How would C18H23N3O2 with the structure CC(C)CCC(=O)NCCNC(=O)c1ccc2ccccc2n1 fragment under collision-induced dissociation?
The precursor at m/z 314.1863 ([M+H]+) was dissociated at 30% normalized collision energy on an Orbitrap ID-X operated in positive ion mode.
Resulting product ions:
81.0697 | 4.8
142.1224 | 16.1
173.0710 | 4.1
198.1024 | 100.0
199.0865 | 38.9
216.1132 | 11.5
296.1758 | 2.2
314.1863 | 5.3
